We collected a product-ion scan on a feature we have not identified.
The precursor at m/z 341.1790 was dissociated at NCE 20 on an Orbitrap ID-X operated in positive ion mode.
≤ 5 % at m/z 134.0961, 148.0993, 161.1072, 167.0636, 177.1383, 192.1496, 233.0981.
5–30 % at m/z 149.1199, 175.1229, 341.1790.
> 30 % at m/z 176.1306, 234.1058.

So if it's [M+H]+, the molecule itself is 341.1790 - 1.0073 = 340.1717 Da.
Taking C19H24N4S from the 20 candidates at 5 ppm (-1.3 ppm error, RDBE 10).
How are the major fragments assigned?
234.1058 C12H16N3S+, loss of C7H9N
177.1383 C11H17N2+, loss of C8H8N2S
176.1306 C11H16N2+, loss of C8H9N2S
175.1229 C11H15N2+, loss of C8H10N2S
149.1199 C10H15N+, loss of C9H10N3S
Fragment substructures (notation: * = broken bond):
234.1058 *C(=S)NN=Cc1ccc(N(CC)CC)cc1
177.1383 *N=Cc1ccc(N(CC)CC)cc1
176.1306 *N=Cc1ccc(N(CC)CC)cc1
175.1229 *N=Cc1ccc(N(CC)CC)cc1
These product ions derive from CCN(CC)c1ccc(C=NNC(=S)NCc2ccccc2)cc1, molecular formula C19H24N4S.
